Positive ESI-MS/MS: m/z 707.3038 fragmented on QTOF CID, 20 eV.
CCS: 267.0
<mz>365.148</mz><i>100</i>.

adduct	[2M+Na]+
formula	C19H22N2O4
precursor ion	C38H44N4NaO8+
fragments	365.148 C19H22N2NaO4+
